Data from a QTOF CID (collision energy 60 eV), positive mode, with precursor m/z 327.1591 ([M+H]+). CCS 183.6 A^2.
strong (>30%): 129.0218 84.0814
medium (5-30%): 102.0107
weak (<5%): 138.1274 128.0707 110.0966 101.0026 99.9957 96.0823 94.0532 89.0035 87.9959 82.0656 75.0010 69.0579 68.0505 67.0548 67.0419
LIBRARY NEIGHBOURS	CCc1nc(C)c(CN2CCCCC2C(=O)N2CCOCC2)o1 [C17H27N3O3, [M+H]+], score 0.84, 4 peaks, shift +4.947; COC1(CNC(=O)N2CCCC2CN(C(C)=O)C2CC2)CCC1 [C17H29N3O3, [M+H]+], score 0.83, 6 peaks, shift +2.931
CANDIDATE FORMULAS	C15H23ClN4O2 (+2.7 ppm), C13H27FN2O2S2 (+6.2 ppm), C14H27ClO6 (+6.8 ppm), C8H20ClFN10O (+7.4 ppm), C8H19F5N6O2 (+8.8 ppm); 44 CHNOPSFCl formulas within 10 ppm
FORMULA	C15H23ClN4O2
SMILES	n1(C)cc(Cl)c(CNC(=O)N2CCC(OC3CCC3)CC2)n1
